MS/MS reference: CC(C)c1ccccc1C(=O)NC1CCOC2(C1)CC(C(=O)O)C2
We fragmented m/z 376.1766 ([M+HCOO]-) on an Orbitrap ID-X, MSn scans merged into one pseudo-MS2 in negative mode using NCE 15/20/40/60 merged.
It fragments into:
# large, >30%
41.9983 [CNO-], 330.1713 [C19H24NO4-]
# medium, 5-30%
44.9977 [CHO2-], 162.0924 [C10H12NO-], 188.1079 [C12H14NO-], 256.1706 [C17H22NO-]
